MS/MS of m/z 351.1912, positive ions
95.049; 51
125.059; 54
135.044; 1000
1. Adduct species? [M+H]+
2. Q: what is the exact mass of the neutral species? 350.1842
3. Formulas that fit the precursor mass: C18H26N2O5 (-0.7 ppm), C12H27N6O4P (+2.2 ppm), C13H26F4N2O4 (+3.0 ppm), C11H23FN8O4 (+3.7 ppm); 20 CHNOPSFCl formulas within 5 ppm
4. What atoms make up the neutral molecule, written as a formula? C18H26N2O5
5. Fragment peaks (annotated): 135.044 C8H7O2+, 125.059 C7H9O2+, 95.049 C6H7O+
6. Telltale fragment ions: 135.044 = methylenedioxybenzyl or methoxybenzoyl
7. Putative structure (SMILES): O(C)c1ccc(C(=O)NCCC(=O)NC(CC(C)C)C(=O)OC)cc1
8. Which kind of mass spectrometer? Orbitrap ID-X
9. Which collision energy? NCE 60
